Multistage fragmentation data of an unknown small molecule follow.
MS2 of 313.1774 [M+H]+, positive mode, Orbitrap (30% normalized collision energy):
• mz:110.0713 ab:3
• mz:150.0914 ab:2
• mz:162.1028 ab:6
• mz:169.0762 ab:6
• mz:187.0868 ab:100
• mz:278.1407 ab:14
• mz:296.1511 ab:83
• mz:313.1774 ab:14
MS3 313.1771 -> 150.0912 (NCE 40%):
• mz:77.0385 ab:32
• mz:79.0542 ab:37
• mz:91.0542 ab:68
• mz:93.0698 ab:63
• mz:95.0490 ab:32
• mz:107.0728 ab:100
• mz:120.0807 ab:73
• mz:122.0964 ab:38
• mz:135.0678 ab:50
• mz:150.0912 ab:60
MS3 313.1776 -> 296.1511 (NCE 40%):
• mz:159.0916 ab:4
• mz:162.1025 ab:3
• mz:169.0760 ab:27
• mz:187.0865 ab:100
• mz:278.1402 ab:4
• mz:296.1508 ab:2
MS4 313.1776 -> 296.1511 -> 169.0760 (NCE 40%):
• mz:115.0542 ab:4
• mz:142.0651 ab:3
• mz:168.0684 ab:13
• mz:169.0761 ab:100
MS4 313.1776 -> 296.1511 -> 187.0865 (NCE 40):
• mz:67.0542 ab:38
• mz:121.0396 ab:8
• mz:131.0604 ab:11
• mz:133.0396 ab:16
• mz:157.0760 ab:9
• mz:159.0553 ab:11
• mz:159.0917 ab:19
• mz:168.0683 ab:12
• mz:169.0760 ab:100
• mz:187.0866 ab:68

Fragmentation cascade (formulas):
C16H21N6O+ -(H3N)-> C16H18N5O+ -(C5H9N3O)-> C11H9N2+
C16H21N6O+ -(H3N)-> C16H18N5O+ -(C5H7N3)-> C11H11N2O+
1. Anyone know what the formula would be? C16H20N6O
2. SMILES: NC(=O)c1cnccc1N1CCC(c2nnc3n2CCC3)CC1
